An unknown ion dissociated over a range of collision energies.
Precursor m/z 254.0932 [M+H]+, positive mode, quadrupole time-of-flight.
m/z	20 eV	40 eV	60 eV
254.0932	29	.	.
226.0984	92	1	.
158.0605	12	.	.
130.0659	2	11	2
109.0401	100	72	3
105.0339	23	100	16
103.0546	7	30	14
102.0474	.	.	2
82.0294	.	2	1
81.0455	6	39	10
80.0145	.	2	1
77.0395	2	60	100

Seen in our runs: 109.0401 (C5H5N2O+) tops the low-energy scan, 77.0395 (C6H5+) tops the high-energy scan.
- Major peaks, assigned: 226.0984 C13H12N3O+; 158.0605 C10H8NO+; 130.0659 C9H8N+; 109.0401 C5H5N2O+; 81.0455 C4H5N2+; 77.0395 C6H5+
- What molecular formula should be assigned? C14H11N3O2
- Compound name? 2-[(5-phenyl-1,2-oxazol-3-yl)methyl]-2,3-dihydropyridazin-3-one
- Translate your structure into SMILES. O=c1cccnn1Cc1cc(-c2ccccc2)on1
